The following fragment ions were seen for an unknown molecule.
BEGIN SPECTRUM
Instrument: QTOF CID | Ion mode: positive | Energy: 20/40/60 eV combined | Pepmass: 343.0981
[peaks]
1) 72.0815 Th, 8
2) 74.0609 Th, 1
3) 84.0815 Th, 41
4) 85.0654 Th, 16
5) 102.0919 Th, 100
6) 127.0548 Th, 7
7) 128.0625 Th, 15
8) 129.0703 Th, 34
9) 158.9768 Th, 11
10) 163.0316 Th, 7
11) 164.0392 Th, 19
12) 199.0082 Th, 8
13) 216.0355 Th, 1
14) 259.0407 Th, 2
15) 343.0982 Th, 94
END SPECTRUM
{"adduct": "[M+H]+", "neutral_mass": "342.0902", "precursor_ion": "C16H21Cl2N2O2+", "fragments": "129.0703 C10H9+, 102.0919 C5H12NO+, 84.0815 C5H10N+", "formula": "C16H20Cl2N2O2", "rdbe": "7", "groups": "urea, benzene ring, aryl chloride", "smiles": "CC1OCCC1NC(=O)NC1CC(c2ccc(Cl)c(Cl)c2)C1"}
